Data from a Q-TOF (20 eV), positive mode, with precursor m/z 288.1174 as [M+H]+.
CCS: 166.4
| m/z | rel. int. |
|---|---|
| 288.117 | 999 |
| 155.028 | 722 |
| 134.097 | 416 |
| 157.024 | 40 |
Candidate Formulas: C12H15F6N (-2.6 ppm), C15H17N3OS (+3.1 ppm), C17H15F2NO (-7.1 ppm); 30 CHNOPSFCl formulas within 10 ppm
Formula: C15H17N3OS
Smiles: CNc1snc(C)c1C(=O)N1CCc2ccccc2C1
